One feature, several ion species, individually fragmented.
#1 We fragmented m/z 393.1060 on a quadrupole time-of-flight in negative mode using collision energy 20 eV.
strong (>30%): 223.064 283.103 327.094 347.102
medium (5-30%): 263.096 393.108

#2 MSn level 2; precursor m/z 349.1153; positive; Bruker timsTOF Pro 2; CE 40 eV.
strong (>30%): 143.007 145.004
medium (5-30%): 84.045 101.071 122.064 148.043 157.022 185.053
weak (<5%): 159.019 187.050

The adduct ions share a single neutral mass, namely 348.1078 from 393.1060 as [M+HCOO]-, 348.1080 from 349.1153 as [M+H]+.
Deduce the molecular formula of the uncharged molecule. C15H22ClFN2O2S. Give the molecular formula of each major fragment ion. from the [M+H]+ precursor, 185.053 C10H11ClF+; 148.043 C5H10NO2S+; 122.064 C4H12NOS+; 101.071 C4H9N2O+; 84.045 C4H6NO+. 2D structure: CC(C)C(NC(=O)NCC(C)S(C)=O)c1ccc(Cl)cc1F.
